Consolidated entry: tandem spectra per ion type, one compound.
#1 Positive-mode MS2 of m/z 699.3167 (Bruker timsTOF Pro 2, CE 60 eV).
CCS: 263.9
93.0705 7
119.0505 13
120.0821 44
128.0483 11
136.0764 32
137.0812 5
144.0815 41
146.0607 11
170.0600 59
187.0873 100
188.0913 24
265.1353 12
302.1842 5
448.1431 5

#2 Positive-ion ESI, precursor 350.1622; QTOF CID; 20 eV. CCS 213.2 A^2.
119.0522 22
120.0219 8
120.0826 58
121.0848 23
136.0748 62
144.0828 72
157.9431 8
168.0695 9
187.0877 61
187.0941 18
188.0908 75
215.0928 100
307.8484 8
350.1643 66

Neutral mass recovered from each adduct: 349.1547 from 699.3167 as [2M+H]+, 349.1549 from 350.1622 as [M+H]+.
Formula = C19H19N5O2
Fragments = from the [M+H]+ precursor, 215.0928 C11H11N4O+; 144.0828 C10H10N+; 120.0826 C8H10N+
Smiles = c1ccc(C(=O)NC(C)c2ccc(-n3cc(C(N)=O)nn3)cc2)c(C)c1
